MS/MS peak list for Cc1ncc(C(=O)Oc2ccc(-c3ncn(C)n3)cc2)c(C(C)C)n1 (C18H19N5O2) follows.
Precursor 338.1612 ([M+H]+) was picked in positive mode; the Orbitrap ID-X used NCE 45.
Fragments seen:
High: 176.0819	163.0865	122.0598	94.0649. Mid: 158.0711	145.0758	140.0705	135.0915	121.0758	108.0679	95.0489	67.0540.
